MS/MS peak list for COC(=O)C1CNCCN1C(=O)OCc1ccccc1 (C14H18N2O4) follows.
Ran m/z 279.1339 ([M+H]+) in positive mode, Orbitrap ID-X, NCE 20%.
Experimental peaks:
91.0539/1.00
175.1228/0.16
235.1440/0.16
143.0813/0.05
279.1340/0.03
219.1127/0.02
